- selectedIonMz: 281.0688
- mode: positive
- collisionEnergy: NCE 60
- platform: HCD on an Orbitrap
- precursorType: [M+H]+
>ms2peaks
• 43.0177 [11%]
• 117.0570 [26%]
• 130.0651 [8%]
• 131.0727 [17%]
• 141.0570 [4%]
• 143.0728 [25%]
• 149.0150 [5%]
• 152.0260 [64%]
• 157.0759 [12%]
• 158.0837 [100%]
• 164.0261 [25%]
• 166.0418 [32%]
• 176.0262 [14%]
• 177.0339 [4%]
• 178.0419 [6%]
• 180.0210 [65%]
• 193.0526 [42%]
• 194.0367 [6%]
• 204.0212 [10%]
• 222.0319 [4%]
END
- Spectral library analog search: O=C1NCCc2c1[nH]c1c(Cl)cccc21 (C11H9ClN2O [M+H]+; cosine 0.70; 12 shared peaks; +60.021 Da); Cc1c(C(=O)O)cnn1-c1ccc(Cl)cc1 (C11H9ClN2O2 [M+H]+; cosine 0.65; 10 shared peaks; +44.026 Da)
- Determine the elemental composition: C13H13ClN2O3
- Lost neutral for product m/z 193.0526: C3H4O3
- Substructure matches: carboxylic acid, amide, benzene ring, indole, aryl chloride
- Canonical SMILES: CC(=O)NC(Cc1c[nH]c2c(Cl)cccc12)C(=O)O
